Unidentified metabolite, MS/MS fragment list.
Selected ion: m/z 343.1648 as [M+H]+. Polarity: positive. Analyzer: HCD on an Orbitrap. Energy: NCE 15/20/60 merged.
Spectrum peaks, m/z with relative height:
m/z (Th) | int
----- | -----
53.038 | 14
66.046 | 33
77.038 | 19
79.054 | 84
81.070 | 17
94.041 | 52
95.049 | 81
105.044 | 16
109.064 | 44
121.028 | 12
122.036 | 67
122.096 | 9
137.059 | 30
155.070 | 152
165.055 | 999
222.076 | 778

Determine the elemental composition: C19H22N2O4
Detected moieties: amide; methoxy; benzene ring
Top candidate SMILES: c1c(C)cc(NC(=O)CNC(=O)c2ccc(OC)c(OC)c2)cc1C
